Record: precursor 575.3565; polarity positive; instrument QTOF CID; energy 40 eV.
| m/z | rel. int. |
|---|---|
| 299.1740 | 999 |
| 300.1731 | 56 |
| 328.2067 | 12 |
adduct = [2M+Na]+
neutral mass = 276.1838
formula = C16H24N2O2
